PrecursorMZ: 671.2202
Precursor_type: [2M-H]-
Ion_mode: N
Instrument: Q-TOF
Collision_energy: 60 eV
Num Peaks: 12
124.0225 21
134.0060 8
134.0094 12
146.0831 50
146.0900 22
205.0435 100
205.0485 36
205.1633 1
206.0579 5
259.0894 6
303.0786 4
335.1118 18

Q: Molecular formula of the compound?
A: C16H20N2O4S
Q: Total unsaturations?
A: 8
Q: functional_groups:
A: carboxylic acid, amide, methoxy, benzene ring, thiazole
Q: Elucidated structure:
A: C(=O)(CCc1nc2ccccc2s1)NC(C)(COC)CC(=O)O
